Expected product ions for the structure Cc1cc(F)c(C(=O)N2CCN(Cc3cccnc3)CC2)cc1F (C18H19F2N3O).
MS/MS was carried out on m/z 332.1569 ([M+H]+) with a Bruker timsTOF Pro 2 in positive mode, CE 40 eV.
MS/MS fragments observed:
94.066,100  155.031,96[C8H5F2O+]  92.050,27  93.057,15[C6H7N+]  127.036,9[C7H5F2+]  224.088,4[C12H12F2NO+]  84.068,3[C4H8N2+]  80.050,3[C5H6N+]  239.099,2[C12H13F2N2O+]  65.039,2[C5H5+]
